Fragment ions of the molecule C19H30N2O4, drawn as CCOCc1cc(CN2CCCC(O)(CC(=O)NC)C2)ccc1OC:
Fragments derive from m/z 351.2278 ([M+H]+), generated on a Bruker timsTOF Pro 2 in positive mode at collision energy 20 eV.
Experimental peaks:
- +++ [> 30 %]: 179.108 [C11H15O2+]
- ++ [5–30 %]: 135.081 [C9H11O+], 305.187 [C17H25N2O3+], 351.229 [C19H31N2O4+]
